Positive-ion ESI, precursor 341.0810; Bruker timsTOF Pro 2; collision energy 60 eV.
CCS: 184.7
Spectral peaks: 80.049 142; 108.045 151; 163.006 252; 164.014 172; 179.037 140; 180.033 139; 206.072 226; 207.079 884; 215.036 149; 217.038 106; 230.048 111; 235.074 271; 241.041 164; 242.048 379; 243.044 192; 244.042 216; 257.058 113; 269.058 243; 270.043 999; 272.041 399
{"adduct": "[M+H]+", "neutral_mass": "340.0727", "formula": "C17H13ClN4O2", "smiles": "CC1Oc2ccc(Nc3ncnc4cc(Cl)ccc34)cc2NC1=O"}
